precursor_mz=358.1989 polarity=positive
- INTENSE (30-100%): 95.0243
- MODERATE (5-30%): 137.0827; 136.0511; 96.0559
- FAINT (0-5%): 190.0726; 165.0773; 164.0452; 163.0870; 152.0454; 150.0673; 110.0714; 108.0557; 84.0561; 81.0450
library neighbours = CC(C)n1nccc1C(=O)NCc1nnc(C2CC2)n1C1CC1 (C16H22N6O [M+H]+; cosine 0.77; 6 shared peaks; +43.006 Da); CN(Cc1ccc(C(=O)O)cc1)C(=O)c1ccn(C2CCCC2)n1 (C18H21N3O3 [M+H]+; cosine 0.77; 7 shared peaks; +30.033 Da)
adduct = [M+H]+
neutral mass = 357.1913
formula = C17H23N7O2
fragments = 190.0726 C8H8N5O+, 137.0827 C6H9N4+, 136.0511 C6H6N3O+, 96.0559 C4H6N3+, 95.0243 C4H3N2O+
smiles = CNC(=O)C1Cn2c(C)nnc2CN1C(=O)c1ccnn1C1CCCC1
name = 7-(1-cyclopentyl-1H-pyrazole-5-carbonyl)-N,3-dimethyl-5H,6H,7H,8H-[1,2,4]triazolo[4,3-a]pyrazine-6-carboxamide
instrument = Bruker timsTOF Pro 2
collision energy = 60 eV
ccs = 189.2
